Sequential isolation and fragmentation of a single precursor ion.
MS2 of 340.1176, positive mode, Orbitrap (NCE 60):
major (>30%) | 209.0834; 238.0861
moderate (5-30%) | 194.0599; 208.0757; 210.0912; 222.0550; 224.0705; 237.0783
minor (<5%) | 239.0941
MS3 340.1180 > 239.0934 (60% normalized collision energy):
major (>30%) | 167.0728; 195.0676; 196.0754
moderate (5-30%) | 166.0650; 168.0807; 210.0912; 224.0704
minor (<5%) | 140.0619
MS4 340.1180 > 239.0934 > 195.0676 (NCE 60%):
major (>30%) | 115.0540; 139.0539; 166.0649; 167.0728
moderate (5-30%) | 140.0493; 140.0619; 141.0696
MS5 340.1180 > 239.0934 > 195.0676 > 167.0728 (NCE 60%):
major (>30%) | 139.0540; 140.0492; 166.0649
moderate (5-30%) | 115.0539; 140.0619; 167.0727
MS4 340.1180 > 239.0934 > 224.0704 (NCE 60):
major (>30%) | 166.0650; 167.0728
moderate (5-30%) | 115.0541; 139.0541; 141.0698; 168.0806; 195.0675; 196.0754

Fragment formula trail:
C19H18NO5+ -(C4H5O3)-> C15H13NO2+ -(C2H4O)-> C13H9NO+ -(CO)-> C12H9N+
C19H18NO5+ -(C4H5O3)-> C15H13NO2+ -(CH3)-> C14H10NO2+
1. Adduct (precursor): [M+H]+
2. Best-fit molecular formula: C19H17NO5
3. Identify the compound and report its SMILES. c1(-c2ccc(OC)cc2)c(-c2ccc(OC)cc2)noc1CC(=O)O
4. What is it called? mofezolac
